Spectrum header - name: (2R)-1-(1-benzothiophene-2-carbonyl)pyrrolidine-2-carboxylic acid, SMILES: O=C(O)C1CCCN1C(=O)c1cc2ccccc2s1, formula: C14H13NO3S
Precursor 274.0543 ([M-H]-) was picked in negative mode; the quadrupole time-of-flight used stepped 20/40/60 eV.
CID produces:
++ 5-30% at m/z 173.043 230.064 [C13H12NOS-] 274.055 [C14H12NO3S-].
+++ >30% at m/z 133.012 [C8H5S-].
CCS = 165.4
